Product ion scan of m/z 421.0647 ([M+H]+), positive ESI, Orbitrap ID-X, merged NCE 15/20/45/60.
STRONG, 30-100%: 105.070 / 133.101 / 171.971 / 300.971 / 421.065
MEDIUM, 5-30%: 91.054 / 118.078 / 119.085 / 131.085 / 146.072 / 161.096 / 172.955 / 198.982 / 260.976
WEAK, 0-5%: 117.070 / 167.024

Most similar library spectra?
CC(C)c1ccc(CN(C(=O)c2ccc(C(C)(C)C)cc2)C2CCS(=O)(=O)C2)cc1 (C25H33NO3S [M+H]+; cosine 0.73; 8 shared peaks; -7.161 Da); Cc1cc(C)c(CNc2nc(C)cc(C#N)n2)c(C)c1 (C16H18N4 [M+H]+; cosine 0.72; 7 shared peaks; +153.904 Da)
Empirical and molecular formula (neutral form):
C19H18Cl2N4OS
Assign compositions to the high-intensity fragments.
300.971 C10H7Cl2N4OS+; 161.096 C11H13O+; 133.101 C10H13+; 131.085 C10H11+; 105.070 C8H9+
Functional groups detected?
ketone; thioether; benzene ring; aryl chloride
SMILES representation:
Cc1cc(C)c(C(=O)CSc2nnc(-c3ccc(Cl)cc3Cl)n2N)c(C)c1
